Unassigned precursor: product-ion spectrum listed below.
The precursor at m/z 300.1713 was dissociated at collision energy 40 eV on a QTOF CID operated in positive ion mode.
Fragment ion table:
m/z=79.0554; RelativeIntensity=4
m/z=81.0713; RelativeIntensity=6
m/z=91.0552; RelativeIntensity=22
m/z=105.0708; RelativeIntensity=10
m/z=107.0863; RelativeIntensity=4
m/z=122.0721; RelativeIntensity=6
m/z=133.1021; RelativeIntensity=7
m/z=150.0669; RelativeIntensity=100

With [M+H]+ as the ion type, we get M = 300.1713 - 1.0073 = 299.1640.
Formula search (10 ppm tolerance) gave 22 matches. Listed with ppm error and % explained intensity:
C10H21N9S -0.1 ppm, 100%
C14H22FN3O3 -1.7 ppm, 100%
C17H21N3O2 +2.2 ppm, 100%
C12H22ClN7 +5.0 ppm, 100%
C12H19F2N7 -9.9 ppm, 100%
Fragment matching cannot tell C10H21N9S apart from C17H21N3O2; the correct formula is C17H21N3O2 (+2.2 ppm, RDBE 9).
Formulas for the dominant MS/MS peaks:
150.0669 C7H8N3O+, loss of C10H14O
133.1021 C10H13+, loss of C7H9N3O2
122.0721 C6H8N3+, loss of C11H14O2
105.0708 C8H9+, loss of C9H13N3O2
91.0552 C7H7+, loss of C10H15N3O2
Putative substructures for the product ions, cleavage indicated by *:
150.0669 *N1CC(=O)Nc2cnccc21
Formula C17H21N3O2 - structure O=C1CN(C(=O)C2CC2C2CCCCC2)c2ccncc2N1.
